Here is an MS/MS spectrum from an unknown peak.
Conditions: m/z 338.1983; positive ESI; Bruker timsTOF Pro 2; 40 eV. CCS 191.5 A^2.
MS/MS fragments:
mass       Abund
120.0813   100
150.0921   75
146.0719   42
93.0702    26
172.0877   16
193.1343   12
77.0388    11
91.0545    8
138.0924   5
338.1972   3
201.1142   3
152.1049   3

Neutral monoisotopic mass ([M+H]+): 338.1983 - 1.0073 = 337.1910 Da
With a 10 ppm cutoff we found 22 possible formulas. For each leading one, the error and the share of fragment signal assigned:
C16H24FN5O2 -1.1 ppm, 100%
C19H23N5O +2.3 ppm, 100%
C16H27N5OS -7.7 ppm, 100%
Result: C19H23N5O (+2.3 ppm, RDBE 11). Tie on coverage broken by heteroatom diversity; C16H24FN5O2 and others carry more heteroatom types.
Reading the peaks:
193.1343 C11H17N2O+, loss of C8H7N3
172.0877 C10H10N3+, loss of C9H14N2O
150.0921 C9H12NO+, loss of C10H12N4
146.0719 C8H8N3+, loss of C11H16N2O
138.0924 C8H12NO+, loss of C11H12N4
120.0813 C8H10N+, loss of C11H14N4O
91.0545 C7H7+, loss of C12H17N5O
Which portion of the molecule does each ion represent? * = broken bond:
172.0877 *CCN(CC*)c1cc(C#N)ccn1
150.0921 *Cc1ncc(C)c(OC)c1C
138.0924 *c1ncc(C)c(OC)c1C
120.0813 *Cc1ncc(C)c(*)c1C
Identified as COc1c(C)cnc(CN2CCN(c3cc(C#N)ccn3)CC2)c1C (molecular formula C19H23N5O).
